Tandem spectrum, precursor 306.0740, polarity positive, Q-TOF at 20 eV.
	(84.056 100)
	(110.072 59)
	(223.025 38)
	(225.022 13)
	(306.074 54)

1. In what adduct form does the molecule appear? [M+H]+
2. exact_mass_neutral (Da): 305.0655
3. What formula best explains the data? C11H11ClF3N5
4. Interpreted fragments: 223.025 C8H7ClF3N2+, 110.072 C5H8N3+, 84.056 C3H6N3+
5. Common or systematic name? 3-chloro-N-[1-(4-methyl-4H-1,2,4-triazol-3-yl)ethyl]-5-(trifluoromethyl)pyridin-2-amine
6. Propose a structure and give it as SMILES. CC(Nc1ncc(C(F)(F)F)cc1Cl)c1nncn1C
